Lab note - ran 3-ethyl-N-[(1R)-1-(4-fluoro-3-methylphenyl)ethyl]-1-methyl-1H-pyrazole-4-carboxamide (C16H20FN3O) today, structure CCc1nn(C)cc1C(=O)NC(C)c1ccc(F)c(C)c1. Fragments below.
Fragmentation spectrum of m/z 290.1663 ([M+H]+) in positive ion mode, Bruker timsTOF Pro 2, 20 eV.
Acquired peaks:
# m/z (Th)	Height
290.1670	100
137.0765	67
154.0979	40
111.0922	8
CCS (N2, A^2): 179.6
